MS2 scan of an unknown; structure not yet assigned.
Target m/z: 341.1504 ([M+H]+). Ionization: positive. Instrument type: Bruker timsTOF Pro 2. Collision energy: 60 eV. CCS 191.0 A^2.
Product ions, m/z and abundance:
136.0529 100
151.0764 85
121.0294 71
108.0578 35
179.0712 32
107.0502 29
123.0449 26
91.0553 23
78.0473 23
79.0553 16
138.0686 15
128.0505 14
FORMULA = C19H20N2O4
SMILES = C1Cc2ccc(NC(=O)c3cc(OC)c(OC)cc3C)cc2C(=O)N1
